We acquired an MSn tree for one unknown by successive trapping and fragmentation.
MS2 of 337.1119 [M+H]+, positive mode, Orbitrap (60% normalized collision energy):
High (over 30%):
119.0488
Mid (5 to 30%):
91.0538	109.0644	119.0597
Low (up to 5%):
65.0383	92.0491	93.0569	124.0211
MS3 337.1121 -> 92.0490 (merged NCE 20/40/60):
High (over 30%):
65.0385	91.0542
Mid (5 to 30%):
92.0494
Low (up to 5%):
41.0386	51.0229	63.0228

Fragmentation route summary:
C18H17N4OS+ -(C12H11N3OS)-> C6H6N+
Question: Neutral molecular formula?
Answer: C18H16N4OS
Question: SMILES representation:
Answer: Cc1ccc(C(=O)Nc2ccc(SCc3cccnc3)nn2)cc1
